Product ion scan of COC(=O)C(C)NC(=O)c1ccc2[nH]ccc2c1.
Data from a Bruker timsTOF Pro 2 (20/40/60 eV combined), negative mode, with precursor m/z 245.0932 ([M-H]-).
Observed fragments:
**Major (over 30%)** 213.067 [C12H9N2O2-], 245.093 [C13H13N2O3-], 116.051 [C8H6N-], 115.043 [C8H5N-], 185.071 [C11H9N2O-]
Ion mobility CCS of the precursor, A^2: 161.7
